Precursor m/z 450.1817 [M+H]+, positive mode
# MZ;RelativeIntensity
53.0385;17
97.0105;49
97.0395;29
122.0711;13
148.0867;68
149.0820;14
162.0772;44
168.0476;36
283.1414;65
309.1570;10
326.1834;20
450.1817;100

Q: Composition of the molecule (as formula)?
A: C21H23N9OS
Q: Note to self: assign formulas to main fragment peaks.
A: 283.1414 C13H15N8+, 168.0476 C8H10NOS+, 162.0772 C7H8N5+, 148.0867 C8H10N3+, 97.0105 C5H5S+
Q: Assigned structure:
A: O=C(Cc1cccs1)NCCn1ncc2c(N3CCN(c4ncccn4)CC3)ncnc21
Q: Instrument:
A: Orbitrap ID-X, MSn scans merged into one pseudo-MS2
Q: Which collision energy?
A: stepped or merged NCE 20/40/45/60
